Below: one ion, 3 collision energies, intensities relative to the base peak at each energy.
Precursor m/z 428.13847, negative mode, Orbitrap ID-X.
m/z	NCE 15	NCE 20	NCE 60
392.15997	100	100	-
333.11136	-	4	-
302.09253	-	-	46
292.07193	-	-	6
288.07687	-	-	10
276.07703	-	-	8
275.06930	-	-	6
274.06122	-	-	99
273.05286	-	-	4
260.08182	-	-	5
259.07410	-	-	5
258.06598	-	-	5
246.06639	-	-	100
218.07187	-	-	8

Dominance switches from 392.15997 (C22H22N3O4-) to 246.06639 (C15H8N3O-) across the collision energy range.
Name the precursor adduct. [M+Cl]-
Assign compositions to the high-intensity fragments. 392.15997 C22H22N3O4-, 302.09253 C18H12N3O2-, 274.06122 C16H8N3O2-, 246.06639 C15H8N3O-
Which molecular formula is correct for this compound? C22H23N3O4
Chemotaxonomic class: Organoheterocyclic compounds > Diazanaphthalenes > Benzodiazines
Exam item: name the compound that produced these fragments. Erlotinib
SMILES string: C#Cc1cccc(Nc2ncnc3cc(OCCOC)c(OCCOC)cc23)c1
